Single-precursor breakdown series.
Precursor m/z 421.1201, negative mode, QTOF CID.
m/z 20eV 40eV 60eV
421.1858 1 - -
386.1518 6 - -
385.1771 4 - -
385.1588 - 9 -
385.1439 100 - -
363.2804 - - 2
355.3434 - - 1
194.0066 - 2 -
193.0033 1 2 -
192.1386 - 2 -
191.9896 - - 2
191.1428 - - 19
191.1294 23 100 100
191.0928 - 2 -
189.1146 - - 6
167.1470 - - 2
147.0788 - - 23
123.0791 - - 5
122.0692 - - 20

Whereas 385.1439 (C20H22ClN4O2-) is the most intense fragment under gentle conditions, 191.1294 (C10H15N4-) prevails under harsh ones.
Question: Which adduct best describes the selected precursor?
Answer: [M+Cl]-
Question: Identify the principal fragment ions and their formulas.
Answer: 385.1439 C20H22ClN4O2-, 191.1294 C10H15N4-
Question: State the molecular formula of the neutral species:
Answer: C20H23ClN4O2
Question: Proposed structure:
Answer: O=C(Cc1cc(Cl)cc2c1OCC2)N1CCCC(c2n[nH]c(C3CC3)n2)C1
